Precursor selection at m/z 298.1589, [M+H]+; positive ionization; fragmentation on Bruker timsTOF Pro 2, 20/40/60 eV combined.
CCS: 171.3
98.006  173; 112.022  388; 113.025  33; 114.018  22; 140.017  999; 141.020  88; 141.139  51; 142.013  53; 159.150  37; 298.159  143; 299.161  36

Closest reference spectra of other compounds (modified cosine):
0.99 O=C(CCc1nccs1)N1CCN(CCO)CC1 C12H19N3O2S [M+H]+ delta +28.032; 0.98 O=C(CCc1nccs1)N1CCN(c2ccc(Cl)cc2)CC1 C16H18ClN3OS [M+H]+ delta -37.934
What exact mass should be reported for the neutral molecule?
297.1511
Possible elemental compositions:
C14H23N3O2S (+1.8 ppm), C12H28NO3PS (-3.8 ppm), C19H20FNO (-4.3 ppm), C15H24NO3P (+7.5 ppm), C12H22F3N3S (+10.0 ppm); 22 CHNOPSFCl formulas within 10 ppm
Which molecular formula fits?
C14H23N3O2S
Identify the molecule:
1-[4-(2-hydroxybutyl)piperazin-1-yl]-3-(1,3-thiazol-2-yl)propan-1-one
Connectivity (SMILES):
CCC(O)CN1CCN(C(=O)CCc2nccs2)CC1
